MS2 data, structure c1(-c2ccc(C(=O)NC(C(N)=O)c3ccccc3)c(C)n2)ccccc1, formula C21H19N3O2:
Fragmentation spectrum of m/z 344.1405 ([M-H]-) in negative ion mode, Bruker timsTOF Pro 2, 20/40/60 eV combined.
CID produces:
301.135/100.0 C20H17N2O-; 168.082/63.6 C12H10N-; 344.140/6.6 C21H18N3O2-; 104.051/5.5 C7H6N-; 132.046/2.7 C8H6NO-
CCS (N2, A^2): 191.9
